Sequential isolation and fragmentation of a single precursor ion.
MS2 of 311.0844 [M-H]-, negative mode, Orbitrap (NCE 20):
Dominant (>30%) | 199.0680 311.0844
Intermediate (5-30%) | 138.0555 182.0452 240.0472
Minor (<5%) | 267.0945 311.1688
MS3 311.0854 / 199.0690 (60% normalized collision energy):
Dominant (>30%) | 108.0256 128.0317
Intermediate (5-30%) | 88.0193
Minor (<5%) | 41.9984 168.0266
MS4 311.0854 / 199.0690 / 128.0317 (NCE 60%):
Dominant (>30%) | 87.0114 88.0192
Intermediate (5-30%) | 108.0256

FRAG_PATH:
C14H13F2N2O4-, minus C5H4O3 gives C9H9F2N2O-, minus C3H5NO gives C6H4F2N-
FORMULA	C14H14F2N2O4
SMILES	CN(CC(=O)Nc1cc(F)cc(F)c1)C(=O)C1CC1C(=O)O
